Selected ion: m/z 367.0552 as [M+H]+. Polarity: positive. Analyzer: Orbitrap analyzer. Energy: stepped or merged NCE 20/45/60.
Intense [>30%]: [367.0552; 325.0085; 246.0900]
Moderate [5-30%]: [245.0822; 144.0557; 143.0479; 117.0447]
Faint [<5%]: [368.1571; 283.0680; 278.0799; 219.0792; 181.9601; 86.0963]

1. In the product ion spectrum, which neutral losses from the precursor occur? C3H6 (propene) to 325.0085
2. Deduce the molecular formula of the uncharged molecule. C18H15BrN4
3. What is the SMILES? CCCn1c(-c2ccc(Br)cc2)nc2nc3ccccc3nc21
4. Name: 2-(4-bromophenyl)-1-propyl-1H-imidazo[4,5-b]quinoxaline
